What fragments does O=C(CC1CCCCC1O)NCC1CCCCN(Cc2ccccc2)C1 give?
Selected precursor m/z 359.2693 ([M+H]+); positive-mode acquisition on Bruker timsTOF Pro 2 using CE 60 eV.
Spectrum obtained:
91.055 / 1.000 | 81.070 / 0.077 | 95.086 / 0.065 | 110.097 / 0.057 | 79.055 / 0.036 | 112.113 / 0.035 | 202.159 / 0.021
CCS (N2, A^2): 189.1
